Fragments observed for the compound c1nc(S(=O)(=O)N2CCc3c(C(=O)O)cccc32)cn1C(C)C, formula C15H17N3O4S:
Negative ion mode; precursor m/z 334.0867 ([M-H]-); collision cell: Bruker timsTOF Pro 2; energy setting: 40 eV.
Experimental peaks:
peak_mz,Rel. Int.,annotation
82.018,0.37,
109.077,0.29,C6H9N2-
116.050,0.19,C8H6N-
117.058,0.17,
129.984,1.00,C3H2N2O2S-
160.040,0.68,C9H6NO2-
173.040,0.59,
248.051,0.46,C11H10N3O2S-
CCS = 170.6
